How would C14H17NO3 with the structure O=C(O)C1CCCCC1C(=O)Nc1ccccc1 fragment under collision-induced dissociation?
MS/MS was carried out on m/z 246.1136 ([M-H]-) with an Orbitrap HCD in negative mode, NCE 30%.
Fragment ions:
Abundant (above 30% of base peak): 92.0501, 153.0550, 202.1229 | Less abundant (5-30%): 109.0654, 200.1073, 228.1021, 246.1128 | Low abundance (below 5%): 125.0602
